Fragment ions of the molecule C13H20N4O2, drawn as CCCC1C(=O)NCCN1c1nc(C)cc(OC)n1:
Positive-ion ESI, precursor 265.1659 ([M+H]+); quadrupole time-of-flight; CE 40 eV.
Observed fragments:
# | Product m/z | abundance
--- | --- | ---
1 | 166.0980 | 100
2 | 151.0745 | 8
3 | 140.0821 | 4
4 | 123.0559 | 7
5 | 111.0565 | 3
6 | 110.0607 | 5
7 | 109.0766 | 11
8 | 84.0451 | 2
9 | 83.0611 | 5
10 | 82.0658 | 3
